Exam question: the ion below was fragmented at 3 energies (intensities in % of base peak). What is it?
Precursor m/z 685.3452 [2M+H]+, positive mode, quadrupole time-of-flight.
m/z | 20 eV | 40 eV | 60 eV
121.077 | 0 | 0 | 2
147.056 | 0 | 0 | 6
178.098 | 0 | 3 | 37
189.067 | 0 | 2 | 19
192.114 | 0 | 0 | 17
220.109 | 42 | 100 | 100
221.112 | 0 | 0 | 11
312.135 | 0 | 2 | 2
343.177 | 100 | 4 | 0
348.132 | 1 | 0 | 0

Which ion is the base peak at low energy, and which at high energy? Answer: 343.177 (C18H23N4O3+) and 220.109 (C11H14N3O2+), respectively.
Which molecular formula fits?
C18H22N4O3
Which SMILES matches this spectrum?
Cc1ccc(O)c(NC(=O)C2CCC(=O)N(C)C2c2cnn(C)c2)c1
